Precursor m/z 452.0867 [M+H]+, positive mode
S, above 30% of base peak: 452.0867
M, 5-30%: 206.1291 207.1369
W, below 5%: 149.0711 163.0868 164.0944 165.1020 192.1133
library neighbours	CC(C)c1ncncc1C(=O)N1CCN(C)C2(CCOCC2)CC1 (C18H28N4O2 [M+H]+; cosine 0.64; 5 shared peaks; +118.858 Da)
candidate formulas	C20H22ClN3O3S2 (+0.7 ppm), C14H15F2N5O10 (+1.6 ppm), C12H17F4N5O7S (+2.1 ppm), C11H23Cl2N7O6S (-3.0 ppm); 171 CHNOPSFCl formulas within 5 ppm
formula	C20H22ClN3O3S2
class	Piperazines
smiles	COc1ccc(NS(=O)(=O)c2sc3ccc(Cl)cc3c2C)cc1N1CCNCC1
instrument	Orbitrap ID-X
collision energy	NCE 20
